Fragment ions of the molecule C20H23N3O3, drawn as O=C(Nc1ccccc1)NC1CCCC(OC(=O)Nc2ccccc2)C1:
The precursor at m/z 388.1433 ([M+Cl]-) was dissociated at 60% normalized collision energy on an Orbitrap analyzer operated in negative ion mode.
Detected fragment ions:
(41.9980 0.263)(CNO-) (92.0499 1.000)(C6H6N-) (140.0709 0.893) (151.0074 0.237)
